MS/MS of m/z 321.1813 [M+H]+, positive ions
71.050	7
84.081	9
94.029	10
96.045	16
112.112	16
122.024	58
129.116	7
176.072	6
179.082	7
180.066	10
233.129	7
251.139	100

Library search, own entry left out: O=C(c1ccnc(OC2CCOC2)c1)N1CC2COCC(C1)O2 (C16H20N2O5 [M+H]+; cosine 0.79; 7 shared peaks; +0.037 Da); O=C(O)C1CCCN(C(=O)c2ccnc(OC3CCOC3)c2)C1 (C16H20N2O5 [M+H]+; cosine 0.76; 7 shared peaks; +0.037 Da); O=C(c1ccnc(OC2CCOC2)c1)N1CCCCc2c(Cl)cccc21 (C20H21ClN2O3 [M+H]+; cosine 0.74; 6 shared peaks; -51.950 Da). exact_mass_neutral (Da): 320.1736. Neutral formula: C17H24N2O4. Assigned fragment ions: 251.139 C13H19N2O3+; 122.024 C6H4NO2+; 96.045 C5H6NO+. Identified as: 2,2-dimethyl-4-[2-(oxolan-3-yloxy)pyridine-4-carbonyl]-1,4-oxazepane. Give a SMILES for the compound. CC1(C)CN(C(=O)c2ccnc(OC3CCOC3)c2)CCCO1. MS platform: Bruker timsTOF Pro 2. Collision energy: 40 eV. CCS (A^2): 180.9.
